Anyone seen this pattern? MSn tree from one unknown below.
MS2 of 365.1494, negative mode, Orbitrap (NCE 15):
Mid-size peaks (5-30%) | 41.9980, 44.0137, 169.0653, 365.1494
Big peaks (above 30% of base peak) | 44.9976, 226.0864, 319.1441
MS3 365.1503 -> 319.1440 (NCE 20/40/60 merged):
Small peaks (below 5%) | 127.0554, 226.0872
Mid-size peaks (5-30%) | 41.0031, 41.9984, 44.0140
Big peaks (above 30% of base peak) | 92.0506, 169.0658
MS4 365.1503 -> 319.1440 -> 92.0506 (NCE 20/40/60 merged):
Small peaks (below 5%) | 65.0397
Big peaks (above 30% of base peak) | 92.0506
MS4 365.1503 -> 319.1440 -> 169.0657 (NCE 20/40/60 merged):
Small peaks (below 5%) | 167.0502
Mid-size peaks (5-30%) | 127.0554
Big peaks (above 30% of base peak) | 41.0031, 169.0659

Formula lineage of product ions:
C21H21N2O4- -(CH2O2)-> C20H19N2O2- -(C14H13NO2)-> C6H6N-
C21H21N2O4- -(CH2O2)-> C20H19N2O2- -(C8H10N2O)-> C12H9O-
adduct	[M+HCOO]-
formula	C20H20N2O2
smiles	O=C(NCCC(O)c1cccc2ccccc12)Nc1ccccc1
